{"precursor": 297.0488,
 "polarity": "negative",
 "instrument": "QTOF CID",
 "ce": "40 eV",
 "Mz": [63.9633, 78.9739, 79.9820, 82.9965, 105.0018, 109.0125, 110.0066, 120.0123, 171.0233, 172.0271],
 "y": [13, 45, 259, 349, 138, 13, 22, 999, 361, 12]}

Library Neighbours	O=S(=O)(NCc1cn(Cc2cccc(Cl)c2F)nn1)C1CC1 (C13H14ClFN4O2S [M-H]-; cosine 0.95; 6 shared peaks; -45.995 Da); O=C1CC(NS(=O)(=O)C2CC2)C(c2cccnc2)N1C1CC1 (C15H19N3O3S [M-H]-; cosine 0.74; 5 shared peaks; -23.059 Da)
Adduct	[M-H]-
Candidate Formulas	C11H14N4O2S2 (+0.9 ppm), C16H11FN2OS (-5.2 ppm), C6H14F4N4OS2 (+5.2 ppm); 62 CHNOPSFCl formulas within 10 ppm
Formula	C11H14N4O2S2
Fragments	120.0123 C3H6NO2S-, 105.0018 C3H5O2S-, 82.9965 C4H3S-, 79.9820 H2NO2S-, 78.9739 HNO2S-
Groups	sulfonamide; thiophene
Smiles	O=S(=O)(NCc1cn(Cc2cccs2)nn1)C1CC1
